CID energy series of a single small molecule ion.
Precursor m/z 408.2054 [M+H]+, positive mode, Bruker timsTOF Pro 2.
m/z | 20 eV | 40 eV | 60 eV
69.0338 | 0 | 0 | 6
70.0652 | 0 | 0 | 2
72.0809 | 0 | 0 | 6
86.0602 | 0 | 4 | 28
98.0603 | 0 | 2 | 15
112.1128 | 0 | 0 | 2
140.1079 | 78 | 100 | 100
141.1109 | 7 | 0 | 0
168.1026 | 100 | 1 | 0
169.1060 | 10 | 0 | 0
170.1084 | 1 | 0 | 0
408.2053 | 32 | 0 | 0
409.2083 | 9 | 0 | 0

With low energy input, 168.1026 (C9H14NO2+) is the prominent product ion; with high energy input, 140.1079 (C8H14NO+) is.
MolecularFormula: C21H30ClN3O3. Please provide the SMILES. C(CN1CCN(C(=O)C(C(C)C)N2CCCC2=O)CC1)Oc1ccc(Cl)cc1.
